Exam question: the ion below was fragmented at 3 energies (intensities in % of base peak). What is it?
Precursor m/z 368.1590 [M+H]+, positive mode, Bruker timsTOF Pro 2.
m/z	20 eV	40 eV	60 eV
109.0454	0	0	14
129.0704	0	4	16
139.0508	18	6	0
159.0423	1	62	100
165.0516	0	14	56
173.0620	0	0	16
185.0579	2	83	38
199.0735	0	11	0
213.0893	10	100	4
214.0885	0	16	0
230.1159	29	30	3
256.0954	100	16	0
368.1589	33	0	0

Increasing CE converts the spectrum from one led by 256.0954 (C13H13F3NO+) to one led by 159.0423 (C8H6F3+).
FRAGMENTS	256.0954 C13H13F3NO+, 230.1159 C12H15F3N+, 213.0893 C12H12F3+, 199.0735 C11H10F3+, 185.0579 C10H8F3+, 165.0516 C10H7F2+, 159.0423 C8H6F3+, 139.0508 C6H7N2O2+
FORMULA	C18H20F3N3O2
SMILES	Cc1cc(CNC(=O)N2CCC(c3ccc(C(F)(F)F)cc3)CC2)no1
